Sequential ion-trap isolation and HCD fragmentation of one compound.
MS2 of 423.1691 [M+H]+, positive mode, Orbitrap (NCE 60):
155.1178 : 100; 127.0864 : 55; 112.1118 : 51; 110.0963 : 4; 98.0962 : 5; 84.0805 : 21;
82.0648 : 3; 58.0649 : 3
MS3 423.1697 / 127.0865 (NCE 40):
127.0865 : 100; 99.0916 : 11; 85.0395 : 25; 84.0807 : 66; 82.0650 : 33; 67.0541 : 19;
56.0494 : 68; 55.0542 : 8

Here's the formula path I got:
C19H27N4O5S+, minus C13H16N2O4S gives C6H11N2O+
Molecular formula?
C19H26N4O5S
Elucidated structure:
COc1ccc(S(=O)(=O)CCc2noc(C(=O)NCC3CCCN3CC)n2)cc1
Structure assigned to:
N-[(1-ETHYLPYRROLIDIN-2-YL)METHYL]-3-[2-(4-METHOXYBENZENESULFONYL)ETHYL]-1,2,4-OXADIAZOLE-5-CARBOXAMIDE
